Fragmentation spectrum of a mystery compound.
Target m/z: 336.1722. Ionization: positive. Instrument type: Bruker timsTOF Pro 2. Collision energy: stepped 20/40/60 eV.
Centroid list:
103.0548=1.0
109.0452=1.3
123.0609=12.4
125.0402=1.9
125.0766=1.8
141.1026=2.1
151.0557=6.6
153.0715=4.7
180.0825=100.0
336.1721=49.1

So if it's [M+H]+, the molecule itself is 336.1722 - 1.0073 = 335.1649 Da.
Mass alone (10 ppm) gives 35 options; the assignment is C17H22FN3O3, error +1.2 ppm, RDBE 8.
Which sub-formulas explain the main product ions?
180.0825 C10H11FNO+, loss of C7H12N2O2
153.0715 C9H10FO+, loss of C8H13N3O2
151.0557 C9H8FO+, loss of C8H15N3O2
123.0609 C8H8F+, loss of C9H15N3O3
Possible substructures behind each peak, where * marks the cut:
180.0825 *CN1CCOc2cccc(F)c2C1
153.0715 *CCOc1cccc(F)c1C*
151.0557 *CCOc1cccc(F)c1C*
It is 1-[2-(6-fluoro-2,3,4,5-tetrahydro-1,4-benzoxazepin-4-yl)acetyl]piperidine-3-carboxamide, C17H22FN3O3; SMILES string NC(=O)C1CCCN(C(=O)CN2CCOc3cccc(F)c3C2)C1.
